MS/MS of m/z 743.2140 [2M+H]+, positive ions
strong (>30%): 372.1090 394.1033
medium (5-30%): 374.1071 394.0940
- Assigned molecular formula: C15H16F3N5OS
- Instrument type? Bruker timsTOF Pro 2
- Collision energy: 20 eV
- Collision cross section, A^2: 241.8
